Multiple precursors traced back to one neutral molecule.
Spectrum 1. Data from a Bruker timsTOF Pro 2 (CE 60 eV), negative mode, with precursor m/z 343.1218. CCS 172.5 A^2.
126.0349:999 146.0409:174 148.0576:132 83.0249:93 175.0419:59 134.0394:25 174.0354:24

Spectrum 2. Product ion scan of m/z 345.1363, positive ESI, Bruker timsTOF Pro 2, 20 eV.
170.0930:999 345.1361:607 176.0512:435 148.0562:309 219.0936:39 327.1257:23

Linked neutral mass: 344.1291 from 343.1218 as [M-H]-, 344.1290 from 345.1363 as [M+H]+
{"formula": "C17H17FN4O3", "fragments": "from the [M-H]- precursor, 148.0576 C9H7FN-; 146.0409 C9H5FN-; 126.0349 C9H4N-; 83.0249 C3H3N2O-", "smiles": "Cc1nnc(C2CN(C(=O)Cc3c[nH]c4ccc(F)cc34)CCO2)o1"}
